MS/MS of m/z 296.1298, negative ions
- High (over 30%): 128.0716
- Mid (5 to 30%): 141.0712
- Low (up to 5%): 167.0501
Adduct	[M-H]-
Candidate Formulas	C18H19NO3 (+2.0 ppm), C13H19F4NO2 (+6.3 ppm), C16H16FN5 (-6.4 ppm), C11H24NO6P (+9.9 ppm); 26 CHNOPSFCl formulas within 10 ppm
Formula	C18H19NO3
Groups	carboxylic acid; amide; benzene ring; pyrrolidine
Smiles	C(=O)(O)C1(C)CCN(C(=O)Cc2cccc3ccccc23)C1
Instrument	Bruker timsTOF Pro 2
Collision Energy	40 eV
Ccs	175.6
